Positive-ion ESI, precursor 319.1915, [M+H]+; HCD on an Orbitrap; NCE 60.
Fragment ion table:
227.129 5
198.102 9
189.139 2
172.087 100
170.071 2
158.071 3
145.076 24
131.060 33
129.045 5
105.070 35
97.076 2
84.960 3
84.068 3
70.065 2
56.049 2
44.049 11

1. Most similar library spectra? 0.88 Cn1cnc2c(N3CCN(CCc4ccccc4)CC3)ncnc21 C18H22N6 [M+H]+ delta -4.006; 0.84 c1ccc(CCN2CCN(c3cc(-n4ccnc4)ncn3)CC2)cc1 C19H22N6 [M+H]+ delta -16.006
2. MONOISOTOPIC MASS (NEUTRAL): 318.1844
3. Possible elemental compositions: C20H22N4 (-0.7 ppm), C17H31FS2 (-2.8 ppm), C9H24F2N6O4 (+4.8 ppm); 10 CHNOPSFCl formulas within 5 ppm
4. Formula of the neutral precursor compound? C20H22N4
5. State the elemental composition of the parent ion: C20H23N4+
6. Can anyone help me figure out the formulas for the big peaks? 227.129 C13H15N4+; 198.102 C12H12N3+; 172.087 C10H10N3+; 131.060 C8H7N2+; 129.045 C8H5N2+; 105.070 C8H9+; 44.049 C2H6N+
7. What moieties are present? tertiary amine; benzene ring; piperazine; pyrimidine
8. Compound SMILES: c12ccccc1ncnc2N1CCN(CCc2ccccc2)CC1
